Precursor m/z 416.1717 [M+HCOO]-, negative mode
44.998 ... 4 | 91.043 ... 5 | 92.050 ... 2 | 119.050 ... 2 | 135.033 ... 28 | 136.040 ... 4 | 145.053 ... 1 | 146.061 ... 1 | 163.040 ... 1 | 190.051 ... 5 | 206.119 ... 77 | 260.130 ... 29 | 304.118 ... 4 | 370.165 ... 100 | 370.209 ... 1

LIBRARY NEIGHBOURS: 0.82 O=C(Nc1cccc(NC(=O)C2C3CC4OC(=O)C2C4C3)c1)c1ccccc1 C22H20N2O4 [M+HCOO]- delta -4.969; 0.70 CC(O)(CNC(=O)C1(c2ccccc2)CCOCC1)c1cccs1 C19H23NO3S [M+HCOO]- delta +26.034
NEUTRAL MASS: 371.1733
FORMULA: C21H25NO5
NAME: pentyl 4-{[(2-oxohexahydro-2H-3,5-methanocyclopenta[b]furan-7-yl)carbonyl]amino}benzoate
SMILES: CCCCCOC(=O)c1ccc(NC(=O)C2C3CC4OC(=O)C2C4C3)cc1
INSTRUMENT: Orbitrap ID-X
COLLISION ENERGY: stepped or merged NCE 15/20/60
